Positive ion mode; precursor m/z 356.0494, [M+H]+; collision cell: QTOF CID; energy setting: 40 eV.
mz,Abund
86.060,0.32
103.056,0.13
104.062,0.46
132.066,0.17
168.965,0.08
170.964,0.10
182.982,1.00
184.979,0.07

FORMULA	C15H18BrNO4
SMILES	CC(CC(=O)N1CCOC(C(=O)O)C1)c1ccccc1Br
